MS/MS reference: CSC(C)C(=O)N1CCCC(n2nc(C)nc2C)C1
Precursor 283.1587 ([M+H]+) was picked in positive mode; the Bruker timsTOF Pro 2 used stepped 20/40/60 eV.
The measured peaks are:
283.1592 0.345
186.0952 0.922
139.0996 0.043
138.0916 0.024
132.0485 0.023
98.0717 0.088
84.0815 1.000
75.0271 0.097
